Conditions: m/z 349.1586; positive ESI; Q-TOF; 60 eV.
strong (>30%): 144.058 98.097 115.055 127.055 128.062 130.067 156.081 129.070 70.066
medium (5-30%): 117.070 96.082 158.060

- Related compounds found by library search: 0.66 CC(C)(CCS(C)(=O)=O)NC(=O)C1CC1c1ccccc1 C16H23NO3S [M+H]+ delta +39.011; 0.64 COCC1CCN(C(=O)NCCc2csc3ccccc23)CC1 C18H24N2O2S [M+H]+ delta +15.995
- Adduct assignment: [M+H]+
- Neutral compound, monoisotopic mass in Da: 348.1508
- MolecularFormula: C18H24N2O3S
- Which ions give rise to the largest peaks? 156.081 C11H10N+; 144.058 C10H8O+; 129.070 C10H9+; 128.062 C10H8+; 127.055 C10H7+; 115.055 C9H7+; 98.097 C6H12N+; 70.066 C4H8N+
- SMILES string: c1cc(OCCNS(=O)(=O)N2CCCCCC2)c2ccccc2c1
- Exam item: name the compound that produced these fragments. N-[2-(naphthalen-1-yloxy)ethyl]azepane-1-sulfonamide
